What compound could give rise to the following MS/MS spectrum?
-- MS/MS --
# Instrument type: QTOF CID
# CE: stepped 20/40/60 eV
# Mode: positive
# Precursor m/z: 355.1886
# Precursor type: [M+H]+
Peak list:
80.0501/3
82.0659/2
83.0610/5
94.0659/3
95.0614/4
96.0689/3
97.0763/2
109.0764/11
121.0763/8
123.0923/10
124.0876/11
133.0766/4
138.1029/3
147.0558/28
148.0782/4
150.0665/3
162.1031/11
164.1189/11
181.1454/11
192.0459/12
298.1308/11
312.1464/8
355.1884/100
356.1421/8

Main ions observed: 298.1308 C15H16N5O2+, 181.1454 C9H17N4+, 164.1189 C9H14N3+, 162.1031 C9H12N3+, 147.0558 C8H7N2O+, 124.0876 C6H10N3+, 123.0923 C7H11N2+, 109.0764 C6H9N2+. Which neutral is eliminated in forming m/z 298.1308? C3H7N. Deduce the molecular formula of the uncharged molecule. C18H22N6O2. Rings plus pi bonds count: 11. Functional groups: amide; tertiary amine; benzene ring; pyrrolidine; imidazole. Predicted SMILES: O=C(Cc1ccc2[nH]c(=O)[nH]c2c1)NC1CN(C)CC1c1cncn1C.
